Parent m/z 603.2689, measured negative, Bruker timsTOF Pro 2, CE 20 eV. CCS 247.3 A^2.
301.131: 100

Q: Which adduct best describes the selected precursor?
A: [2M-H]-
Q: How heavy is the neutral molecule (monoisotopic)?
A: 302.1379
Q: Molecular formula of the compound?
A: C15H18N4O3
